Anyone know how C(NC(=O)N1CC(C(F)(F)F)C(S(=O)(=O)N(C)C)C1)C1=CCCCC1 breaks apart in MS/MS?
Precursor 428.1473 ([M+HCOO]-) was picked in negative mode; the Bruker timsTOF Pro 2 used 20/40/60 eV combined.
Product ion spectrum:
mz        Abundance
108.0120  100
382.1399  59
428.1470  29
273.1218  21
136.0364  4
64.9694   4
63.9635   3
CCS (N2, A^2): 191.0
